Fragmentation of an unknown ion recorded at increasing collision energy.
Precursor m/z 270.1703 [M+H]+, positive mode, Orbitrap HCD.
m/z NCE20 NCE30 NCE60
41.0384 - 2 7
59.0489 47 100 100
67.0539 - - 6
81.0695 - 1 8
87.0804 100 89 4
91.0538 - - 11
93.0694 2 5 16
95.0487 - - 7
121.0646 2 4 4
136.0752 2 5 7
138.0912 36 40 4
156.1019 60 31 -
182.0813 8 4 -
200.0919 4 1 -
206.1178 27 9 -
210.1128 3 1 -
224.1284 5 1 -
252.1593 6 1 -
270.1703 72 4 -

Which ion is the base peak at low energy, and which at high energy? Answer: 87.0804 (C5H11O+) and 59.0489 (C3H7O+), respectively.
Main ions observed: 206.1178 C12H16NO2+, 156.1019 C8H14NO2+, 138.0912 C8H12NO+, 93.0694 C7H9+, 91.0538 C7H7+, 87.0804 C5H11O+, 59.0489 C3H7O+
From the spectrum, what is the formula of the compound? C14H23NO4
Inferred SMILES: CCOC(CC)C(=O)N1CCC2(CC1)CC2C(=O)O
